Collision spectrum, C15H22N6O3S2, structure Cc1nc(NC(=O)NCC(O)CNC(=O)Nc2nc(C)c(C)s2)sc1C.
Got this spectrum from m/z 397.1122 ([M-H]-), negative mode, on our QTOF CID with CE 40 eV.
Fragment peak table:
{"mzs": [84.0092, 96.0096, 98.0247, 112.0103, 115.0507, 127.0330, 141.0302, 152.0286, 152.0335, 225.0761, 225.0824, 318.1547],
 "intensities": [5, 4, 3, 3, 41, 100, 17, 11, 2, 6, 9, 4],
 "annotation": ["C3H2NO2-", "C4H2NO2-", "C4H4NO2-", "C4H4N2S-", "C4H7N2O2-", "C5H7N2S-", "C5H5N2O3-", "C6H6N3S-", "", "", "C9H13N4OS-", ""]}
